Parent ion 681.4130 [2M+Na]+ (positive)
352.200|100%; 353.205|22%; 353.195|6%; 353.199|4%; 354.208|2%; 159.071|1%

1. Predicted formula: C19H27N3O2
2. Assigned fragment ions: 352.200 C19H27N3NaO2+
3. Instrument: Bruker timsTOF Pro 2
4. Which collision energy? stepped 20/40/60 eV
5. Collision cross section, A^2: 260.8
